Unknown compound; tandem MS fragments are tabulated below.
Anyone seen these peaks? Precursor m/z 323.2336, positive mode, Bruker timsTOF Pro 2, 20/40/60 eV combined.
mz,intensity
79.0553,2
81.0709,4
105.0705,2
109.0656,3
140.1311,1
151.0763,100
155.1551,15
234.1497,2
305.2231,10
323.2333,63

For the [M+H]+ case the neutral comes to 323.2336 - 1.0073 = 322.2263 Da.
Exam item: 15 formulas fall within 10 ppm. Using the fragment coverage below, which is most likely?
C11H30N8OS 0.0 ppm, 95%
C18H30N2O3 +2.1 ppm, 100%
C13H31ClN6O +4.8 ppm, 92%
Formula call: C18H30N2O3 | +2.1 ppm | RDBE 5
Taking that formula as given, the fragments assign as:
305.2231 C18H29N2O2+, loss of water (H2O)
155.1551 C9H19N2+, loss of C9H12O3
151.0763 C9H11O2+, loss of C9H20N2O
81.0709 C6H9+, loss of C12H22N2O3
Fragment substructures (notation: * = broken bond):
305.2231 *C(C)(C)CN1CCN(C(=O)c2cc(C(C)C)oc2C)C(C)C1
155.1551 *N1CCN(CC(*)(C)C)CC1C
151.0763 *C(=O)c1cc(C(C)C)oc1C
Pretty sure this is Cc1oc(C(C)C)cc1C(=O)N1CCN(CC(C)(C)O)CC1C - formula checks out as C18H30N2O3.
Exact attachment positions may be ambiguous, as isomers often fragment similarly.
